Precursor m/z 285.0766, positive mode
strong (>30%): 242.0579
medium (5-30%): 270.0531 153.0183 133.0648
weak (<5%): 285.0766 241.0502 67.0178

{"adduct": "[M+H]+", "formula": "C16H12O5", "fragments": "270.0531 C15H10O5+; 242.0579 C14H10O4+; 153.0183 C7H5O4+", "neutral_losses": "CH3 (a methyl radical) to 270.0531", "class": "O-methylated flavonoids", "np_class": "Shikimates and Phenylpropanoids / Flavonoids", "smiles": "COc1ccc(-c2cc(=O)c3c(O)cc(O)cc3o2)cc1", "name": "acacetin", "reported_from": "Ginkgo biloba, Carthamus tinctorius, among others", "instrument": "Orbitrap ID-X", "collision_energy": "NCE 60%"}
